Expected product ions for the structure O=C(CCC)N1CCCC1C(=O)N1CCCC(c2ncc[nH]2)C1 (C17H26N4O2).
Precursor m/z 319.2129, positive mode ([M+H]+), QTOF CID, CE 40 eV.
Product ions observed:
Peak m/z: 70.066, 152.119, 140.108, 123.093, 168.103, 95.061
Abund: 100, 81, 44, 12, 6, 5
CCS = 174.7
